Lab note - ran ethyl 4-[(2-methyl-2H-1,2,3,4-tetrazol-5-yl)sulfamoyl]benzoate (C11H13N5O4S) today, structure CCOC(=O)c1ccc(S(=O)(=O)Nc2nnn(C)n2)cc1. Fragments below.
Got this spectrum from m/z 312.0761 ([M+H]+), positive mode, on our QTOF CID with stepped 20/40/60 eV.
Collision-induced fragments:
284.0454 999
168.9961 935
312.0767 872
197.0275 431
202.0729 347
121.0288 173
141.0012 169
113.0062 163
103.0183 130
99.0549 129
266.0346 103
75.0239 82
